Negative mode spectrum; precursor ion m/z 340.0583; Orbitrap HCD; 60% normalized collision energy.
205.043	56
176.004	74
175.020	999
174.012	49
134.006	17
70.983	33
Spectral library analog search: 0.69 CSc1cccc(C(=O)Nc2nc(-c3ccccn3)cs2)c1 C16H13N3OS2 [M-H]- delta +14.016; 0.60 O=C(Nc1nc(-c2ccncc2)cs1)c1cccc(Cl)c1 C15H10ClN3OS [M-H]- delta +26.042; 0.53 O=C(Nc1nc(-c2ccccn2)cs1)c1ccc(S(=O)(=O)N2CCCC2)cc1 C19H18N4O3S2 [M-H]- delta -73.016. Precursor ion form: [M-H]-. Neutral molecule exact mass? 341.0657. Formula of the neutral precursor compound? C17H15N3OS2. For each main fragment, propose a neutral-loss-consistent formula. 174.012 C8H4N3S-. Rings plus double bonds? 12. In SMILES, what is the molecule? n1cccc(-c2csc(NC(=O)c3ccc(SCC)cc3)n2)c1.
